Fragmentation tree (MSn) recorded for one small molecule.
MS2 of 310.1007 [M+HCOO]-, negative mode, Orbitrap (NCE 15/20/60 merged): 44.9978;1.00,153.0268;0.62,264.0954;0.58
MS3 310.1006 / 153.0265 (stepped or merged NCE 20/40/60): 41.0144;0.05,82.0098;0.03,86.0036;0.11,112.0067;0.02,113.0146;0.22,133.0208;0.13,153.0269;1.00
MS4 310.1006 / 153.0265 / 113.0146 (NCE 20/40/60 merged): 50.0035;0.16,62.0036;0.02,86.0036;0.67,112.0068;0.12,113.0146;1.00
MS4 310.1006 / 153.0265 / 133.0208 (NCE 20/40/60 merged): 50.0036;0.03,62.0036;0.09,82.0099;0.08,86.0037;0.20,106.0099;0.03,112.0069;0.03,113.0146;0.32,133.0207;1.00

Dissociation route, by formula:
C14H14F2N3O3-, minus C7H11NO3 gives C7H3F2N2-, minus F2H2 gives C7HN2-
C14H14F2N3O3-, minus C7H11NO3 gives C7H3F2N2-, minus FH gives C7H2FN2-
Elemental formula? C13H13F2N3O. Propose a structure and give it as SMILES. O=C(CCn1cnc2cc(F)c(F)cc21)NC1CC1.
